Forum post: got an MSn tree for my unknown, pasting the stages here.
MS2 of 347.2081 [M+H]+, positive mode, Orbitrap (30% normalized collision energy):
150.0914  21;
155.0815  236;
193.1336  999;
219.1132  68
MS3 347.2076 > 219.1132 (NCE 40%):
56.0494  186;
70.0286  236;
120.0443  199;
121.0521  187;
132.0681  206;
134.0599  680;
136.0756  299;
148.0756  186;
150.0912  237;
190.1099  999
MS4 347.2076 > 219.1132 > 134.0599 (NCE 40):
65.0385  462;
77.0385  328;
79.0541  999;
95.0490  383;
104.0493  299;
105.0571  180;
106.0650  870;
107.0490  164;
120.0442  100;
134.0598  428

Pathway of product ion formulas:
C18H27N4O3+ -(C6H12N2O)-> C12H15N2O2+ -(C4H7NO)-> C8H8NO+
FORMULA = C18H26N4O3
SMILES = C1CCCNC(=O)C1NC(=O)N1CCN(c2ccccc2OC)CC1
